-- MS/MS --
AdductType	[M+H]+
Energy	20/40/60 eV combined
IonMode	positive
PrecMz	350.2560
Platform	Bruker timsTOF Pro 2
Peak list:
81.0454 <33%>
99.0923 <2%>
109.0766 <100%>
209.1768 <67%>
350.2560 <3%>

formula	C18H31N5O2
smiles	CCn1cc(CN2CCCN(C(=O)NC3CCCC3OC)CC2)cn1
